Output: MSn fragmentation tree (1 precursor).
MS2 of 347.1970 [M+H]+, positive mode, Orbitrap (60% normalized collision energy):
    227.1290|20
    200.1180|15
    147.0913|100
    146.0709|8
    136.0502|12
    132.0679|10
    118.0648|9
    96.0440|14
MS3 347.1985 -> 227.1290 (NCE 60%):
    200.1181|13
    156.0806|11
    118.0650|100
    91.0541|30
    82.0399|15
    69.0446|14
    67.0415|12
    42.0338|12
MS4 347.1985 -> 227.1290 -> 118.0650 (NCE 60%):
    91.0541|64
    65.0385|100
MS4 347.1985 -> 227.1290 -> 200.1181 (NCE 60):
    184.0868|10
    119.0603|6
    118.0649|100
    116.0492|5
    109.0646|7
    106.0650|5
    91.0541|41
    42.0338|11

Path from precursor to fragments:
C20H23N6+ -(C7H8N2)-> C13H15N4+ -(C5H7N3)-> C8H8N+
C20H23N6+ -(C7H8N2)-> C13H15N4+ -(CHN)-> C12H14N3+
{"formula": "C20H22N6", "smiles": "Cc1cccc(-c2nnc(C)c(N3CCN(c4ccccn4)CC3)n2)c1", "name": "6-METHYL-3-(3-METHYLPHENYL)-5-[4-(PYRIDIN-2-YL)PIPERAZIN-1-YL]-1,2,4-TRIAZINE"}
